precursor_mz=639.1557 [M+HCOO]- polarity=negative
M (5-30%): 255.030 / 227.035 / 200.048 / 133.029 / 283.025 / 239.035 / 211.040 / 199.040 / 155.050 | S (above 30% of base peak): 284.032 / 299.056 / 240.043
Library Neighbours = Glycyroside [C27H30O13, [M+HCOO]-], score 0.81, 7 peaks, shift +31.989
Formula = C27H30O15
Np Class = Shikimates and Phenylpropanoids / Isoflavonoids
Smiles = c1(O)ccc(-c2coc3cc(OC4OC(COC5OCC(O)C(O)C5O)C(O)C(O)C4O)c(OC)c(O)c3c2=O)cc1
Name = Tectorigenin 7-O-xylosylglucoside
Main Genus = Pueraria
Instrument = Orbitrap ID-X, MSn scans merged into one pseudo-MS2
Collision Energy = stepped or merged NCE 15/20/40/60
